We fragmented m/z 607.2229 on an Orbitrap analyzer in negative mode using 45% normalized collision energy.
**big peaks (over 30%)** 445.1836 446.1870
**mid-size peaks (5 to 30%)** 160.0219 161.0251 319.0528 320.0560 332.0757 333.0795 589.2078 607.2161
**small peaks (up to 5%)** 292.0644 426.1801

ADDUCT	[M]-
NEUTRAL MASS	607.2229
FORMULA	C32H32F3N5O2S
PRECURSOR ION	C32H32F3N5O2S-
RDBE	18
GROUPS	amide, tertiary amine, benzene ring, pyridine, piperazine, thiophene, trifluoromethyl
NAME	ALW-II-41-27
SMILES	c1c(C(=O)Nc2ccc(CN3CCN(CC)CC3)c(C(F)(F)F)c2)ccc(C)c1NC(=O)c1cncc(-c2cccs2)c1
